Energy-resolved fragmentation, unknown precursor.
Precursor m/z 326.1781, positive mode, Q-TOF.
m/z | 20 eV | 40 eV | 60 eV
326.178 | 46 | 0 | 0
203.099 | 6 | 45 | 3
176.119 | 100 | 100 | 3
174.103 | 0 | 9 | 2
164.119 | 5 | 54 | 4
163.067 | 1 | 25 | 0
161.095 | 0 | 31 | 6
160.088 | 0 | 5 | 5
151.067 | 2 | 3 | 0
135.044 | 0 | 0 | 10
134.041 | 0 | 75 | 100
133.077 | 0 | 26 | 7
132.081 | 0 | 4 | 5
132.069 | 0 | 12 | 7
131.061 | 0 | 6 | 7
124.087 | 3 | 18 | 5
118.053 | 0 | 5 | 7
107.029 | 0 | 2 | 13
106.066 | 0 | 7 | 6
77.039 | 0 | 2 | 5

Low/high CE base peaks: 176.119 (C10H14N3+) / 134.041 (C8H5FN+).
Selected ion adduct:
[M+H]+
Give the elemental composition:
C18H20FN5
Output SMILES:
CN(C)c1ccc(C2CCCN2Cc2cc(F)ccc2C#N)nn1
